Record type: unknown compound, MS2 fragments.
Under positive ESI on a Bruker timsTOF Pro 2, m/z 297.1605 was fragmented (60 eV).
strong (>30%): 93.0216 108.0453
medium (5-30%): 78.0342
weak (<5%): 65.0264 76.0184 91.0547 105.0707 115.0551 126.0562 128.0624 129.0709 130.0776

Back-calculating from [M+H]+, 297.1605 - 1.0073 yields a neutral mass of 296.1532 Da.
formula_candidates=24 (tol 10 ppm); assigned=C18H20N2O2; error=+2.5 ppm; rdbe=10
What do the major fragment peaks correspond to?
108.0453 C6H6NO+, loss of C12H15NO
93.0216 C5H3NO+, loss of C13H18NO
78.0342 C5H4N+, loss of C13H17NO2
76.0184 C5H2N+, loss of C13H19NO2
Each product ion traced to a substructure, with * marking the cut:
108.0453 *c1ccc(OC)cn1
93.0216 *Oc1ccc(*)nc1
78.0342 *c1ccc(*)nc1
76.0184 *c1ccc(*)nc1
These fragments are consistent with 5-methoxy-2-[3-(2-methylphenyl)pyrrolidine-1-carbonyl]pyridine, C18H20N2O2 (COc1ccc(C(=O)N2CCC(c3ccccc3C)C2)nc1).
